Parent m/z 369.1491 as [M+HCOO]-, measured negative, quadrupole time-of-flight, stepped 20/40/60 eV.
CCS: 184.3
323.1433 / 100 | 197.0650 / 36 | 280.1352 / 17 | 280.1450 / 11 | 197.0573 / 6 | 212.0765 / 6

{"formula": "C16H24N2O3S", "smiles": "CC1CN(S(=O)(=O)c2ccc(C(C)(C)C)cc2)CC1C(N)=O"}
